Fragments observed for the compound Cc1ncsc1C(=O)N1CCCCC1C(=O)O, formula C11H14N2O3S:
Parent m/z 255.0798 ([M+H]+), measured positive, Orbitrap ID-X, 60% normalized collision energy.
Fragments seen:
big peaks (30-100%) | 84.081 100.022 126.002
mid-size peaks (5-30%) | 44.980 56.050 70.995 73.011 98.007 128.071 144.013
small peaks (0-5%) | 55.055 67.055 69.070 82.066 86.097 101.006 128.017
